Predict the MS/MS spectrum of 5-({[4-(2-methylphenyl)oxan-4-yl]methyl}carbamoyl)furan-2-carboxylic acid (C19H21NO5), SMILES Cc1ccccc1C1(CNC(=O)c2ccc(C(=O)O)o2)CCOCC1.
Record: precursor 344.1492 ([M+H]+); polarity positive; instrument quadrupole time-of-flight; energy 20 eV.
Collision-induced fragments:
156.0300 = 100 <C6H6NO4+>
143.0859 = 38 <C11H11+>
252.0872 = 37 <C12H14NO5+>
222.0774 = 36 <C11H12NO4+>
171.1174 = 30 <C13H15+>
344.1494 = 21 <C19H22NO5+>
139.0037 = 14 <C6H3O4+>
97.0660 = 13 <C6H9O+>
145.1026 = 12 <C11H13+>
105.0711 = 11 <C8H9+>
234.0767 = 7 <C12H12NO4+>
168.0290 = 3 <C7H6NO4+>
128.0625 = 3 <C10H8+>
182.0432 = 2
131.0877 = 2 <C10H11+>
Ion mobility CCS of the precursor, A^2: 204.4
